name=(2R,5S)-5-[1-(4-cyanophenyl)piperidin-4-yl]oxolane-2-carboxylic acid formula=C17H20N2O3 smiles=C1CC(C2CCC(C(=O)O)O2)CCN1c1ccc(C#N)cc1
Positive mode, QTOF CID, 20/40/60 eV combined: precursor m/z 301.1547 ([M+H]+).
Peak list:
small peaks | 79.055 [C6H7+]
mid-size peaks | 102.034 [C7H4N+], 129.045 [C8H5N2+], 145.077 [C9H9N2+], 157.077 [C10H9N2+], 255.150 [C16H19N2O+]
big peaks | 131.061 [C8H7N2+], 301.156 [C17H21N2O3+]
